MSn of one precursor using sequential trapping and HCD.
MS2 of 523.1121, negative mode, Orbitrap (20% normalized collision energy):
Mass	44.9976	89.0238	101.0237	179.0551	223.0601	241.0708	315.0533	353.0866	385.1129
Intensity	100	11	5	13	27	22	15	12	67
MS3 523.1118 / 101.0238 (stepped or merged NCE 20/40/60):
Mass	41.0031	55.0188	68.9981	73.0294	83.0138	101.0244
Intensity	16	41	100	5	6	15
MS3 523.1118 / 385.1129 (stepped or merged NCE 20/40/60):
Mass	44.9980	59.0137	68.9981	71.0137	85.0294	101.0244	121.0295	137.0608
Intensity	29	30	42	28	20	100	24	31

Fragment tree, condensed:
C20H27O14S-, minus C16H22O11S gives C4H5O3-
C20H27O14S-, minus C3H6O4S gives C17H21O10-
adduct: [M+HCOO]-
formula: C19H26O12S
name: Paederosidic acid methyl ester
smiles: COC(=O)C1=COC(OC2OC(CO)C(O)C(O)C2O)C2C(COC(=O)SC)=CC(O)C12
main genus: Paederia
